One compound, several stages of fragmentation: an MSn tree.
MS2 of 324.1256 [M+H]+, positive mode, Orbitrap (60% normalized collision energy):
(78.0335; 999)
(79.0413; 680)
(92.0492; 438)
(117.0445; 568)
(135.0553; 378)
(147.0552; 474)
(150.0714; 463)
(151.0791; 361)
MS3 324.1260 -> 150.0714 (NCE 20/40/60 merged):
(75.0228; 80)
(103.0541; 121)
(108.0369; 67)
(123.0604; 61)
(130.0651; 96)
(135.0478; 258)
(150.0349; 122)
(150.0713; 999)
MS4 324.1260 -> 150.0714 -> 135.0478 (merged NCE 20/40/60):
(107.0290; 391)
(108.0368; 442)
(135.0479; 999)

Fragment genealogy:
C17H15FN5O+ -(C8H6N4O)-> C9H9FN+ -(CH3)-> C8H6FN+
1. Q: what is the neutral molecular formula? C17H14FN5O
2. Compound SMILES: O=C(c1cncc(-n2ccnn2)c1)N1CCCc2ccc(F)cc21
3. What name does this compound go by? 7-fluoro-1-[5-(1H-1,2,3-triazol-1-yl)pyridine-3-carbonyl]-1,2,3,4-tetrahydroquinoline
